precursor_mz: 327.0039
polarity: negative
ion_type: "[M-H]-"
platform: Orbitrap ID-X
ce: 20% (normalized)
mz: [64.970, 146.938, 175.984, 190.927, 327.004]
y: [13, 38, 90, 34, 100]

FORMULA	C11H12N4O2S3
FRAGMENTS	64.970 HO2S-
SMILES	n12nc(C)sc1nc(C)c2S(=O)(=O)NCc1cccs1
NAME	2,6-DIMETHYL-N-[(THIOPHEN-2-YL)METHYL]IMIDAZO[2,1-B][1,3,4]THIADIAZOLE-5-SULFONAMIDE
